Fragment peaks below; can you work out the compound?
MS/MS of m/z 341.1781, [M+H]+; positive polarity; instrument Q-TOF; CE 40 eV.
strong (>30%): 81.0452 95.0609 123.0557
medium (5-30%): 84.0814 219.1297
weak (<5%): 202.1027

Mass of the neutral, [M+H]+ basis: 341.1781 - 1.0073 = 340.1708 Da
43 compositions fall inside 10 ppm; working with C19H21FN4O (+2.6 ppm; RDBE 11).
Fragment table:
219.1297 C13H16FN2+, loss of C6H6N2O
123.0557 C6H7N2O+, loss of C13H15FN2
95.0609 C5H7N2+, loss of C14H15FN2O
84.0814 C5H10N+, loss of C14H12FN3O; tetrahydropyridinium (piperidine type)
81.0452 C4H5N2+, loss of C15H17FN2O
Substructures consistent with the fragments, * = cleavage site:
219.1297 *N1CCC(c2c[nH]c3cc(F)ccc23)CC1
123.0557 *C(=O)CCc1c[nH]cn1
95.0609 *CCc1c[nH]cn1
84.0814 *C1CCN(*)CC1
Note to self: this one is O=C(CCc1c[nH]cn1)N1CCC(c2c[nH]c3cc(F)ccc23)CC1, C19H21FN4O.
